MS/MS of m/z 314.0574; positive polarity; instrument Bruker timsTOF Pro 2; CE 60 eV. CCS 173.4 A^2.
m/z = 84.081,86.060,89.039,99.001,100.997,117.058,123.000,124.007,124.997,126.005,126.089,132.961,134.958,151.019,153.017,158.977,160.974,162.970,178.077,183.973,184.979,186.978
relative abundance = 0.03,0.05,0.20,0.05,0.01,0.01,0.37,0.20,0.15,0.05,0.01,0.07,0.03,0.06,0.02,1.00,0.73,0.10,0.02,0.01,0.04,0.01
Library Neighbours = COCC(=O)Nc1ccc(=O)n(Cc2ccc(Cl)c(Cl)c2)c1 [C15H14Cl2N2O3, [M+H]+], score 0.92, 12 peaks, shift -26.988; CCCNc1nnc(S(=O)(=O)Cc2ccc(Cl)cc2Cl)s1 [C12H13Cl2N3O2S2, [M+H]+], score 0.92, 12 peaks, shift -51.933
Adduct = [M+H]+
Formula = C12H13Cl2N5O
Smiles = CCNC(=O)Cn1nnc(Cc2ccc(Cl)c(Cl)c2)n1
